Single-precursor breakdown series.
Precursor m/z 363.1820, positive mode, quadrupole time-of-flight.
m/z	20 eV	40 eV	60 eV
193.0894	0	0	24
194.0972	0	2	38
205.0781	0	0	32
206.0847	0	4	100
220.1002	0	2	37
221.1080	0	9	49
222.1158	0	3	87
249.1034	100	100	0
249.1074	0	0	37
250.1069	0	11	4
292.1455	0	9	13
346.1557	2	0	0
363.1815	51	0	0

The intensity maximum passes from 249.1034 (C16H13N2O+) at low energy to 206.0847 (C14H10N2+) at high energy.
ADDUCT	[M+H]+
FRAGMENTS	292.1455 C18H18N3O+, 249.1034 C16H13N2O+, 222.1158 C15H14N2+, 221.1080 C15H13N2+, 220.1002 C15H12N2+, 206.0847 C14H10N2+, 205.0781 C14H9N2+
FORMULA	C21H22N4O2
SMILES	Cc1ccc(C)c(-n2cnc3cc(C(=O)NC4CC(C(N)=O)C4)ccc32)c1
